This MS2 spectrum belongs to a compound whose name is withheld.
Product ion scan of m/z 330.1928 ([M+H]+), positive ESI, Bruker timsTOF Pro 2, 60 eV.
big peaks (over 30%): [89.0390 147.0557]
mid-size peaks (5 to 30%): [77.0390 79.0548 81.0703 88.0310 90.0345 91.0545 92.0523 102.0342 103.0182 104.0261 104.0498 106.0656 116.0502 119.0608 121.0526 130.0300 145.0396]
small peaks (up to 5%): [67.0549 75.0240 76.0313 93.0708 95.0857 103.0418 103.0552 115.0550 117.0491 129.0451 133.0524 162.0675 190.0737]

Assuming [M+H]+, subtracting the adduct gives 330.1928 - 1.0073 = 329.1855 Da for the neutral.
Of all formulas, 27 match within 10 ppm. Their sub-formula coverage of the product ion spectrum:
C17H23N5O2 +1.1 ppm, 92%
C14H24FN5O3 -2.4 ppm, 72%
C12H24ClN9 +3.7 ppm, 78%
On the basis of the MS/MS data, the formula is C17H23N5O2 (+1.1 ppm; 9 rings and double bonds).
Candidate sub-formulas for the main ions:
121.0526 C5H5N4+, loss of C12H19NO2
104.0498 C7H6N+, loss of C10H18N4O2
104.0261 C5H2N3+, loss of C12H22N2O2
102.0342 C7H4N+, loss of C10H20N4O2
89.0390 C7H5+, loss of C10H19N5O2
88.0310 C7H4+, loss of C10H20N5O2
81.0703 C6H9+, loss of C11H15N5O2
79.0548 C6H7+, loss of C11H17N5O2
77.0390 C6H5+, loss of C11H19N5O2; phenyl
The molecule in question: 4-{2-[4-(oxan-4-yl)butyl]-2H-1,2,3,4-tetrazol-5-yl}benzamide (C17H23N5O2), SMILES NC(=O)c1ccc(-c2nnn(CCCCC3CCOCC3)n2)cc1.
